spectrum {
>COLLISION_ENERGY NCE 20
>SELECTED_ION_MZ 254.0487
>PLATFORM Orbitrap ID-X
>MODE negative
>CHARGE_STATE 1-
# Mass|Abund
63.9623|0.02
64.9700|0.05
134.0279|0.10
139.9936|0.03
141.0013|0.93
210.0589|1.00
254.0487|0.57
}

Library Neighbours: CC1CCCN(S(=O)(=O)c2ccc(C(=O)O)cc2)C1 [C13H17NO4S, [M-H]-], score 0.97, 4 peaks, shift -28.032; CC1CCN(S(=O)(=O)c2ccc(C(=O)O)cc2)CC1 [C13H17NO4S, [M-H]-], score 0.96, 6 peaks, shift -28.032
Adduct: [M-H]-
Candidate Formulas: C9H15F2NOS2 (-1.3 ppm), C11H13NO4S (-2.2 ppm), C9H7F2N5O2 (-3.2 ppm), C12H14FNS2 (+3.2 ppm); 8 CHNOPSFCl formulas within 5 ppm
Formula: C11H13NO4S
Groups: carboxylic acid, sulfonamide, benzene ring, pyrrolidine
Smiles: O=C(O)c1ccc(S(=O)(=O)N2CCCC2)cc1
